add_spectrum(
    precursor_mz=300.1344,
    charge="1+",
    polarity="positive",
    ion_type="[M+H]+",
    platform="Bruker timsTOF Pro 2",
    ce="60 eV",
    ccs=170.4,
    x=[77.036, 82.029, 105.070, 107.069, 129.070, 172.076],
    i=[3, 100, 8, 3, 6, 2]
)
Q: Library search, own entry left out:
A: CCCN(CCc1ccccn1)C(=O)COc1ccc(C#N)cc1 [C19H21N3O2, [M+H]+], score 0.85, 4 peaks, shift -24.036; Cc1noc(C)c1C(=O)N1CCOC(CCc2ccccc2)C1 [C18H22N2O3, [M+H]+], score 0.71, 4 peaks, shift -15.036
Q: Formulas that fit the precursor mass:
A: C16H17N3O3 (+0.4 ppm), C10H23Cl2N5O (-2.8 ppm), C10H18N7O2P (+3.9 ppm), C13H24ClF2NS (-5.0 ppm); 31 CHNOPSFCl formulas within 10 ppm
Q: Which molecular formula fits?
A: C16H17N3O3
Q: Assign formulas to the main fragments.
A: 105.070 C8H9+, 82.029 C4H4NO+
Q: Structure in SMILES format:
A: C(C(=O)N1c2ccccc2CC1C)n1ccc(=O)n(C)c1=O
